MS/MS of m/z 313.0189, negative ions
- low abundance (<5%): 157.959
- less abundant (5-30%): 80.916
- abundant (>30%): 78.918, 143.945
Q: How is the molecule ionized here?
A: [M-H]-
Q: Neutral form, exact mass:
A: 314.0266
Q: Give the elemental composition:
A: C12H15BrN2O3
Q: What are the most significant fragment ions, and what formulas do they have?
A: 143.945 C4H3BrN-; 78.918 Br-
Q: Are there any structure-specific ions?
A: 78.918 = bromide
Q: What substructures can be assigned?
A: carboxylic acid, amide, piperidine, aryl bromide
Q: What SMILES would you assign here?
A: Cn1cc(Br)cc1C(=O)N1CCC(C(=O)O)CC1
Q: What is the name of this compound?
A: 1-(4-bromo-1-methyl-1H-pyrrole-2-carbonyl)piperidine-4-carboxylic acid
Q: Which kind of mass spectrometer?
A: Bruker timsTOF Pro 2
Q: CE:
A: 60 eV
Q: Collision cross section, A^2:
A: 180.1
